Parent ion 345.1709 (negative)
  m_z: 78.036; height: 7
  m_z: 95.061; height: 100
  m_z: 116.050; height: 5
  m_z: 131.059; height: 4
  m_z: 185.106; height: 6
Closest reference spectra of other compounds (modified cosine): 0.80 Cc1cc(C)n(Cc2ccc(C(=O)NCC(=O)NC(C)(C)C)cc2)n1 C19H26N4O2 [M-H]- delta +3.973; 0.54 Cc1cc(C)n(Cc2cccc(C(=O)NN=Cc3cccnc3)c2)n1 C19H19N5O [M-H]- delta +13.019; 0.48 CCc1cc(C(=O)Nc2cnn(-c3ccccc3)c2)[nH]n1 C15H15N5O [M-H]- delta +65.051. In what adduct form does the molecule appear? [M-H]-. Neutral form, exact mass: 346.1794. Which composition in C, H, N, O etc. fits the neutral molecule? C21H22N4O. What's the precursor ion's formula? C21H21N4O-. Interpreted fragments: 185.106 C12H13N2-, 131.059 C8H7N2-, 116.050 C8H6N-, 95.061 C5H7N2-. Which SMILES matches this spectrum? Cc1cc(C)n(Cc2cccc(C(=O)NC3CC3c3cccnc3)c2)n1. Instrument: Bruker timsTOF Pro 2. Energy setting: 40 eV. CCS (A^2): 204.1.
